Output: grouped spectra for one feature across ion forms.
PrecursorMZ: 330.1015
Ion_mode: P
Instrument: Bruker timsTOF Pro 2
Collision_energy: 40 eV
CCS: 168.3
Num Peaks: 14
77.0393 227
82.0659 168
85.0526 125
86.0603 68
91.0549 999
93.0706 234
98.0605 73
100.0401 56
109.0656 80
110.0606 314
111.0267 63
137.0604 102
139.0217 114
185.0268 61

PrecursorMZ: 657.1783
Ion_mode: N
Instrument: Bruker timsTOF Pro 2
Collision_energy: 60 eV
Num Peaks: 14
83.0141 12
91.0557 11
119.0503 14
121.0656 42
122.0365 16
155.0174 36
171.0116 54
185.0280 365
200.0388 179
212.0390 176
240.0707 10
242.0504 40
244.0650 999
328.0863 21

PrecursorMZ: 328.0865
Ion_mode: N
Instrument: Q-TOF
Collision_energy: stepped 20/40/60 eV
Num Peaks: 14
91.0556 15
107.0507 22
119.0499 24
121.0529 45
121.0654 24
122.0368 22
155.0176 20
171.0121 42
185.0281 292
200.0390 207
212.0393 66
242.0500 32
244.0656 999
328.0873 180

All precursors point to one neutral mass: 329.0942 from 330.1015 as [M+H]+; 329.0928 from 657.1783 as [2M-H]-; 329.0938 from 328.0865 as [M-H]-.
Formula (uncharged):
C14H19NO6S
Assign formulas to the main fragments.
from the [2M-H]- precursor, 244.0650 C10H14NO4S-; 212.0390 C9H10NO3S-; 200.0388 C8H10NO3S-; 185.0280 C8H9O3S-; 171.0116 C7H7O3S-
Best-matching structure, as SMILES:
COc1ccc(C)cc1S(=O)(=O)N1CCOC(CC(=O)O)C1
